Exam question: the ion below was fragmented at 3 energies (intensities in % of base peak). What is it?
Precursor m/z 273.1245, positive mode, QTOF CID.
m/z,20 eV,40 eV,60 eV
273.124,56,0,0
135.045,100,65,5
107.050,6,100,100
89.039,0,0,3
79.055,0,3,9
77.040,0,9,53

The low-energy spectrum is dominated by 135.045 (C8H7O2+), the high-energy spectrum by 107.050 (C7H7O+).
{"adduct": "[M+H]+", "formula": "C15H16N2O3", "smiles": "n1cn(Cc2ccc(C(=O)O)cc2)c(=O)cc1C(C)C"}
